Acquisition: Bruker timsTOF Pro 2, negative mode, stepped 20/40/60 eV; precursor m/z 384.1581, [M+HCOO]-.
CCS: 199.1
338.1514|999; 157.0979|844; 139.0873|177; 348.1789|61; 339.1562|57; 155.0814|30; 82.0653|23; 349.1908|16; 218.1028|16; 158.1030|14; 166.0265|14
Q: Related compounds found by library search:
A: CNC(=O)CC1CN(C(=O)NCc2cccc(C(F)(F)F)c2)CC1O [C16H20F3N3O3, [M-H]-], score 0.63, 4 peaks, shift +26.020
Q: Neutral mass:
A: 339.1594
Q: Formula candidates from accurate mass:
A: C17H26NO4P (-0.1 ppm), C16H22FN3O4 (+1.4 ppm), C14H24F3N3OS (+2.0 ppm), C9H19F6N7 (-2.1 ppm), C19H21F4N (-3.3 ppm); 42 CHNOPSFCl formulas within 10 ppm
Q: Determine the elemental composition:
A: C16H22FN3O4
Q: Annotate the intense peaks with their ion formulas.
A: 338.1514 C16H21FN3O4-, 157.0979 C7H13N2O2-, 155.0814 C7H11N2O2-, 139.0873 C7H11N2O-
Q: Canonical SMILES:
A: CNC(=O)CC1CN(C(=O)NCc2c(F)cccc2OC)CC1O
